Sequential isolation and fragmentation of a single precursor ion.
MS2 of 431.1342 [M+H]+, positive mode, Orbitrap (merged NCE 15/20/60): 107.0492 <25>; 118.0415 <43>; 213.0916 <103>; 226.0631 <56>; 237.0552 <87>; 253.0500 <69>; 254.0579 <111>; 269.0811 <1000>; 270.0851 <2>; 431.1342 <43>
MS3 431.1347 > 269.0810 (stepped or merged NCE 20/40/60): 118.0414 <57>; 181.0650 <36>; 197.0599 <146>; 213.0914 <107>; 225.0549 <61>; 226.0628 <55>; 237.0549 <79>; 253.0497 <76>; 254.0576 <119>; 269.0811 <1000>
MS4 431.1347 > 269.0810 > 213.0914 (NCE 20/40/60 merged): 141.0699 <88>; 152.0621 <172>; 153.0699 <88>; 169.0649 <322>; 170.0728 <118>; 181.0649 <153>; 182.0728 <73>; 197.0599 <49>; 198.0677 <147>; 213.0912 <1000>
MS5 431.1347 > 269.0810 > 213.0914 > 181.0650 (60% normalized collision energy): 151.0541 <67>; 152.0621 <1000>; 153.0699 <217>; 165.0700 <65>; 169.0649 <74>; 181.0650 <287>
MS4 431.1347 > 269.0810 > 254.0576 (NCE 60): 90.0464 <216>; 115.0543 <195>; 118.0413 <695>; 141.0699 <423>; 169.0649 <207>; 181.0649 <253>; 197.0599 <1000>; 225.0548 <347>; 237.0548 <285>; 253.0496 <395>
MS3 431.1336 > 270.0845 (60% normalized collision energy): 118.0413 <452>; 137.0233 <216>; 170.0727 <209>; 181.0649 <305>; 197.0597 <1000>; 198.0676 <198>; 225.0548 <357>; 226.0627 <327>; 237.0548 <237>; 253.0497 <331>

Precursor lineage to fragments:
C22H23O9+ -(C6H10O5)-> C16H13O4+ -(C2O2)-> C14H13O2+ -(CH4O)-> C13H9O+
C22H23O9+ -(C6H10O5)-> C16H13O4+ -(CH3)-> C15H10O4+
Formula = C22H22O9
Class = Phenylpropanoids and polyketides > Isoflavonoids > Isoflavonoid O-glycosides
Np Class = Shikimates and Phenylpropanoids; Isoflavonoids
Name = Ononin
Smiles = COc1ccc(-c2coc3cc(OC4OC(CO)C(O)C(O)C4O)ccc3c2=O)cc1
